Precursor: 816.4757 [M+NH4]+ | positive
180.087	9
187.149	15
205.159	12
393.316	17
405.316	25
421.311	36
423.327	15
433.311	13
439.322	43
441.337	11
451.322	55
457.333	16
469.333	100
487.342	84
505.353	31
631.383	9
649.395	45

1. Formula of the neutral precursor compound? C41H66O15
2. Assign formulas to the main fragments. 487.342 C30H47O5+; 469.333 C30H45O4+; 451.322 C30H43O3+
3. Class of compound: Terpene glycosides
4. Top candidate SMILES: CC1(CO)CCC2(C(=O)OC3OC(CO)C(O)C(O)C3O)CCC3(C)C(=CCC4C5(C)CC(O)C(OC6OCC(O)C(O)C6O)C(C)(CO)C5CCC43C)C2C1
5. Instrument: Orbitrap ID-X
6. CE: NCE 15%
